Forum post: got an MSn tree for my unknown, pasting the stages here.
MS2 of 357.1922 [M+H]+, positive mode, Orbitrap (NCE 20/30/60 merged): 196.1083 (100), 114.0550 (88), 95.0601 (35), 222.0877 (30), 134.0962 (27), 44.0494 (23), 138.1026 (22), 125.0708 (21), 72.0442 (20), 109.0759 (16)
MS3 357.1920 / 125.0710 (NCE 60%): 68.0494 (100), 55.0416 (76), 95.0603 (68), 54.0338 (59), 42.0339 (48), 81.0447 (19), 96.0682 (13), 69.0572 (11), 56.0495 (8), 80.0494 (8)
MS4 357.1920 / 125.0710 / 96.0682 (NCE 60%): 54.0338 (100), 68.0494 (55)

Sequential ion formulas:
C19H25N4O3+, minus C13H16N2O2 gives C6H9N2O+, minus CHO gives C5H8N2+
{"formula": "C19H24N4O3", "smiles": "CCc1cc(NC(=O)C2OCC(=O)N(C)C2c2cnn(C)c2)ccc1C"}
